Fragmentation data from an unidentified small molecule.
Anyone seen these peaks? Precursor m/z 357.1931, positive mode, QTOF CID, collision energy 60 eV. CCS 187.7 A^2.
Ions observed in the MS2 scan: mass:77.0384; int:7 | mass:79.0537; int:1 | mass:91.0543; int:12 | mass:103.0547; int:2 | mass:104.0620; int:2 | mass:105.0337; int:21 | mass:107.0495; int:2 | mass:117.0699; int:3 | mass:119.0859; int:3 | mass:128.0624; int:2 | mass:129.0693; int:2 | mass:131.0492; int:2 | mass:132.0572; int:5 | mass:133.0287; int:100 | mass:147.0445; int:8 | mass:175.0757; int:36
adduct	[M+H]+
diagnostic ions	105.0337 = benzoyl, 77.0384 = phenyl
formula	C19H24N4O3
rdbe	10
groups	amide, methoxy, benzene ring, pyrrolidine
smiles	COC1CN(C(=O)c2cccc3c2OCC3(C)C)CC1c1cn(C)nn1
